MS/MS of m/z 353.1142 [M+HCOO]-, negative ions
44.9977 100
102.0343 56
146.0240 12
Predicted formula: C18H16N2O3. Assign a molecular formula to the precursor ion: C19H17N2O5-. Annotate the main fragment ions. 146.0240 C8H4NO2-; 102.0343 C7H4N-; 44.9977 CHO2-. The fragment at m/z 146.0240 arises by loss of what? C11H13NO3. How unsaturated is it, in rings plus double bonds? 12. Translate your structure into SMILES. N#Cc1cccc(C(=O)OCC(=O)NCCc2ccccc2)c1. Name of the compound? 2-oxo-2-(phenethylamino)ethyl 3-cyanobenzoate. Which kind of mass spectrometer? Orbitrap ID-X. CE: NCE 60%.
